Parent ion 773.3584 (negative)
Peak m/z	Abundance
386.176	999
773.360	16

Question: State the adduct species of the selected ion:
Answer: [2M-H]-
Question: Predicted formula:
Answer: C25H25NO3
Question: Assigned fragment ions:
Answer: 386.176 C25H24NO3-
Question: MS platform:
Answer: Bruker timsTOF Pro 2
Question: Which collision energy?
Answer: 20 eV
Question: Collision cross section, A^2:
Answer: 272.4
